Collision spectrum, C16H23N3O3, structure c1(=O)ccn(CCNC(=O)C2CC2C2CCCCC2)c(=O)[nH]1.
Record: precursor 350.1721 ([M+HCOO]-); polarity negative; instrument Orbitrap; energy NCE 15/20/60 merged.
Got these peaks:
41.9981	31	CNO-
44.9978	10
111.0196	4	C4H3N2O2-
167.1072	5
261.1608	2
304.1667	100	C16H22N3O3-
